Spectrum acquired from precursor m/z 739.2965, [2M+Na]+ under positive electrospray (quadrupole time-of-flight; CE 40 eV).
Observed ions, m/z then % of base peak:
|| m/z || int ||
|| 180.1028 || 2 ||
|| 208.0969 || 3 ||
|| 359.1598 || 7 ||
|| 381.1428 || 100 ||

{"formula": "C19H22N2O5", "precursor_ion": "C38H44N4NaO10+", "fragments": "381.1428 C19H22N2NaO5+", "groups": "ester; amide; imide; methoxy; benzene ring", "smiles": "COC(=O)c1ccc(NC(=O)CN2C(=O)CC3(CCCCC3)C2=O)cc1", "name": "methyl 4-(2-{1,3-dioxo-2-azaspiro[4.5]decan-2-yl}acetamido)benzoate"}
